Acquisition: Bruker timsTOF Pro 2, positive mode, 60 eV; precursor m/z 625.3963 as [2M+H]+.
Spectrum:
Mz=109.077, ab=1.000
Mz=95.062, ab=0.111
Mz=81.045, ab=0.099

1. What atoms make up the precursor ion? C36H49N8O2+
2. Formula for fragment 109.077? C6H9N2+
3. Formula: C18H24N4O
4. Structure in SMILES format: CCn1nccc1CNCC1CC(=O)N(C)C1c1ccccc1
5. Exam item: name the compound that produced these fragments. 4-({[(1-ethyl-1H-pyrazol-5-yl)methyl]amino}methyl)-1-methyl-5-phenylpyrrolidin-2-one
